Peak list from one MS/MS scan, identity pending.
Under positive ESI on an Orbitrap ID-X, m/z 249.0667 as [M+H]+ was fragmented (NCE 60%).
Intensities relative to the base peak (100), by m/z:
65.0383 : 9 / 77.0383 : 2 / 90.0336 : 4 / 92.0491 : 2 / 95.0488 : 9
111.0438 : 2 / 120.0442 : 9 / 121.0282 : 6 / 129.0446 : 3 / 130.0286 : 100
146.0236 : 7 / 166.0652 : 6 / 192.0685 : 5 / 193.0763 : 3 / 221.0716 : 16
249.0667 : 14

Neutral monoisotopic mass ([M+H]+): 249.0667 - 1.0073 = 248.0594 Da
Within 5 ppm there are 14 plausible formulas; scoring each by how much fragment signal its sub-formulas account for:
C9H14Cl2N4 -0.5 ppm, 61%
C12H9FN2O3 -1.2 ppm, 100%
C7H10ClFN6O +2.3 ppm, 91%
C6H10FN6O2P +3.0 ppm, 100%
C15H8N2O2 +3.4 ppm, 100%
Coverage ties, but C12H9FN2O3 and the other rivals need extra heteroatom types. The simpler C15H8N2O2 is right (+3.4 ppm; RDBE 13).
Fragment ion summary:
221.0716 C14H9N2O+, loss of carbon monoxide (CO)
192.0685 C13H8N2+, loss of C2HO2
130.0286 C8H4NO+, loss of C7H5NO
Which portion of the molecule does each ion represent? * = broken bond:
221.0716 *c1ccccc1-n1c(*)nc2ccccc2c1=O
Result: Tryptanthrin | C15H8N2O2 | O=C1c2ccccc2-n2c1nc1ccccc1c2=O
What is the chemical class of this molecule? Organoheterocyclic compounds > Diazanaphthalenes > Benzodiazines
